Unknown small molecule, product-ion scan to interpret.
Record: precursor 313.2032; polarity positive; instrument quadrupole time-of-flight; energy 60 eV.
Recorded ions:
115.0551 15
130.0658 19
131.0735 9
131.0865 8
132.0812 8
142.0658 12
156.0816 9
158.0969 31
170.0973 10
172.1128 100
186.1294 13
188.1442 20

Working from [M+H]+: M = 313.2032 - 1.0073 = 312.1959 Da.
Accurate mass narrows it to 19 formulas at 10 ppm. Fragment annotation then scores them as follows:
C18H24N4O +2.9 ppm, 100%
C8H22F2N10O +4.2 ppm, 100%
C11H21FN10 +7.9 ppm, 91%
Result: C18H24N4O (+2.9 ppm, RDBE 9). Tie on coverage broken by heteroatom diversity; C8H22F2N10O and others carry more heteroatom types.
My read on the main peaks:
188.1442 C13H18N+, loss of C5H7N3O
186.1294 C13H16N+, loss of C5H9N3O
172.1128 C12H14N+, loss of C6H11N3O
158.0969 C11H12N+, loss of C7H13N3O
142.0658 C10H8N+, loss of C8H17N3O
130.0658 C9H8N+, loss of C9H17N3O
115.0551 C9H7+, loss of C9H18N4O
Verdict: CCn1nncc1C(=O)N1CCc2ccc(C(C)(C)C)cc2C1 (formula C18H24N4O).
